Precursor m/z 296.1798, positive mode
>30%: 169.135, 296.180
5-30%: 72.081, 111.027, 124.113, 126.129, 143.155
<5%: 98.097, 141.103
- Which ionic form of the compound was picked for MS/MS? [M+H]+
- Write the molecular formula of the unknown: C15H25N3OS
- Assign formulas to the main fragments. 169.135 C9H17N2O+; 143.155 C8H19N2+; 126.129 C8H16N+; 124.113 C8H14N+; 111.027 C6H7S+
- Identify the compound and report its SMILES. C(C)N1CCCC(CNC(=O)NCCc2cccs2)C1
- Instrument: Bruker timsTOF Pro 2
- Energy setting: 20/40/60 eV combined
- CCS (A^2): 169.9
